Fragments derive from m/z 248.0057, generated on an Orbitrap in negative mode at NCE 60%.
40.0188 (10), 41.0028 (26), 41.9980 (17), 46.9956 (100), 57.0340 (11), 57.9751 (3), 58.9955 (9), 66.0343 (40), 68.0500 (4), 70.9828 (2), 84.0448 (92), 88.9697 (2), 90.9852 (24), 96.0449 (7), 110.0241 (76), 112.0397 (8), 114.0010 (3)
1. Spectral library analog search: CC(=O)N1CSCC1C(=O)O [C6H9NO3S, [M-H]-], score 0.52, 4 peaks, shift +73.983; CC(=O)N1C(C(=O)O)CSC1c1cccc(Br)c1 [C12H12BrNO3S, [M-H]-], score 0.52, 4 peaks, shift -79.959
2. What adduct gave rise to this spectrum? [M-H]-
3. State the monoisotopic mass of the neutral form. 249.0129
4. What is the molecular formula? C8H11NO4S2
5. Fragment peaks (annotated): 110.0241 C5H4NO2-, 84.0448 C4H6NO-, 66.0343 C4H4N-, 46.9956 CH3S-, 41.0028 C2HO-
6. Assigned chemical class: Amino acids, peptides, and analogues
7. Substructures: carboxylic acid, amide, thioether
8. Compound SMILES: O=C(O)CSCC(=O)NC1CCSC1=O
9. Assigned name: Erdosteine
